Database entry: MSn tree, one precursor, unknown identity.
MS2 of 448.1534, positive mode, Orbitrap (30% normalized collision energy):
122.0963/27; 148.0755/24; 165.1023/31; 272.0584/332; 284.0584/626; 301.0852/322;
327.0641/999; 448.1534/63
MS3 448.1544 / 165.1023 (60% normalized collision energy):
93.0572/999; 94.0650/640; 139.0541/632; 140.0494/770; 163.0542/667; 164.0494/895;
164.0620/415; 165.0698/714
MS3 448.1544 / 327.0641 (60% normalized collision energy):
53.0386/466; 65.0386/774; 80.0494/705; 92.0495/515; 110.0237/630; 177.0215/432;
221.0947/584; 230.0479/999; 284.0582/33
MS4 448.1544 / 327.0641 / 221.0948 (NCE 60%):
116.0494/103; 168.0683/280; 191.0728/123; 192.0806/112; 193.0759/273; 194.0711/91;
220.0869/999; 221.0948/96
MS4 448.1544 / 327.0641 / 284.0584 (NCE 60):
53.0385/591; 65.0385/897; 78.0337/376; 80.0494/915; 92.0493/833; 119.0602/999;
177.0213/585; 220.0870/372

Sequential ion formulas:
C24H23ClN5O2+, minus C15H10ClN3O gives C9H13N2O+
C24H23ClN5O2+, minus C8H11N gives C16H12ClN4O2+, minus C2HClNO2 gives C14H11N3+
C24H23ClN5O2+, minus C8H11N gives C16H12ClN4O2+, minus CHNO gives C15H11ClN3O+
1. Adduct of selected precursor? [M+H]+
2. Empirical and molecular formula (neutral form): C24H22ClN5O2
3. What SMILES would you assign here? CCc1ccc(NC(=O)N2CCc3nc4cc(-c5ccccc5Cl)[nH]n4c(=O)c3C2)cc1
